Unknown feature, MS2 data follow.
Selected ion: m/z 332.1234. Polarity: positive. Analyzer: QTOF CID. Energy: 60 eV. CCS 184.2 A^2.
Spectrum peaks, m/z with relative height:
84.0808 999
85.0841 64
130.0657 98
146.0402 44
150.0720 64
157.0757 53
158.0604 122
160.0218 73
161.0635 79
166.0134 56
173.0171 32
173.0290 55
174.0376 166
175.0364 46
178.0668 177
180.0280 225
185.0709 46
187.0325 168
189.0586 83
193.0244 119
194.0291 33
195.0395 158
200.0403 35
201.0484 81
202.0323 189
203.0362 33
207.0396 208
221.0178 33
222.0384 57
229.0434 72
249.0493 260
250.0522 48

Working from [M+H]+: M = 332.1234 - 1.0073 = 331.1161 Da.
Formula: C17H18FN3OS, +2.0 ppm, RDBE 10 (one of 55 candidates at 10 ppm).
Breaking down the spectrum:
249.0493 C12H10FN2OS+, loss of C5H9N
207.0396 C10H8FN2S+, loss of C7H11NO
201.0484 C11H9N2S+, loss of C6H10FNO
193.0244 C9H6FN2S+, loss of C8H13NO
187.0325 C10H7N2S+, loss of C7H12FNO
130.0657 C9H8N+, loss of C8H11FN2OS
84.0808 C5H10N+, loss of C12H9FN2OS; tetrahydropyridinium (piperidine type)
Interpreted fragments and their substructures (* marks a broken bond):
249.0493 *c1nc(-c2cc3c(cc2F)NC(=O)CC3)cs1
84.0808 *C1CCCCN1
Assigned: 7-fluoro-6-[2-(piperidin-2-yl)-1,3-thiazol-4-yl]-1,2,3,4-tetrahydroquinolin-2-one / C17H18FN3OS / O=C1CCc2cc(-c3csc(C4CCCCN4)n3)c(F)cc2N1
Isomers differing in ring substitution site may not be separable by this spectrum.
